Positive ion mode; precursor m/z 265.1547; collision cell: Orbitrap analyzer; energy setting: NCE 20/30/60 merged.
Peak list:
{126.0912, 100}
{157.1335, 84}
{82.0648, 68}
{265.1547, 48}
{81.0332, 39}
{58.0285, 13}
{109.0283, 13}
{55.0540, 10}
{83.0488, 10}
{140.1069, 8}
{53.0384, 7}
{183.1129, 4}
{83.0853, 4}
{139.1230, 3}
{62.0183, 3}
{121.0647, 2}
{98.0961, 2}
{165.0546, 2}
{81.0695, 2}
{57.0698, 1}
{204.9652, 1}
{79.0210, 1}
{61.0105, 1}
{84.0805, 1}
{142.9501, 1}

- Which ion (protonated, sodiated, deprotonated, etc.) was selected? [M+H]+
- Give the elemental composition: C14H20N2O3
- Best-matching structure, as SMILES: CNC(=O)CC1CCN(C(=O)Cc2ccoc2)CC1
